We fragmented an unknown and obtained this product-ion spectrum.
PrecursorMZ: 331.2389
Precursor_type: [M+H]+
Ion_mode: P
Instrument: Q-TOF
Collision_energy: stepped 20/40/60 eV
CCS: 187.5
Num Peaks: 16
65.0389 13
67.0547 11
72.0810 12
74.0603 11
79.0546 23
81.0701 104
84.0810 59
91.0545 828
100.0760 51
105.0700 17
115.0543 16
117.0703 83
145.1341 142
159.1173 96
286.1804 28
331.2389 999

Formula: C20H30N2O2
Smiles: CN(C)CC1CN(C(=O)C2CCC(c3ccccc3)CC2)CCO1
